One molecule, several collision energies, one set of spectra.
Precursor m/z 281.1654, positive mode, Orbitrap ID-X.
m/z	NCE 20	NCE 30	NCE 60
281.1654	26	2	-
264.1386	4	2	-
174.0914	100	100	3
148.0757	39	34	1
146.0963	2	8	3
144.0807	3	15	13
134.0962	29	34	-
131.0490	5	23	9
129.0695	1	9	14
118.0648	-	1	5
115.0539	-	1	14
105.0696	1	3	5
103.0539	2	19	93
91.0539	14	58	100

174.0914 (C11H12NO+) is most intense at low collision energy but is overtaken by 91.0539 (C7H7+) at high collision energy.
{"adduct": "[M+H]+", "formula": "C18H20N2O", "smiles": "C1c2ccccc2C1C(=O)N(CCN)Cc1ccccc1"}
